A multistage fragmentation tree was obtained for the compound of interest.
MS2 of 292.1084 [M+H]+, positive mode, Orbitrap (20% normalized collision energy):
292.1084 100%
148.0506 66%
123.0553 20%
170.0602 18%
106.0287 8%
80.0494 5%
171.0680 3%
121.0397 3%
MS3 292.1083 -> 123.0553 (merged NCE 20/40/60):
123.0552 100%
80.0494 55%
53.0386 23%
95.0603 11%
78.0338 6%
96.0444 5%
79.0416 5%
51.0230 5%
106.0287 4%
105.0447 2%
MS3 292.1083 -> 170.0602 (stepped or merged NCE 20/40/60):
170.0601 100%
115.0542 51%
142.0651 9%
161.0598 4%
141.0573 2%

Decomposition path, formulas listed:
C17H14N3O2+ -(C11H7NO)-> C6H7N2O+
C17H14N3O2+ -(C6H6N2O)-> C11H8NO+
formula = C17H13N3O2
class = Naphthalenes / Naphthols and derivatives
smiles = O=C(NN=Cc1c(O)ccc2ccccc12)c1ccncc1
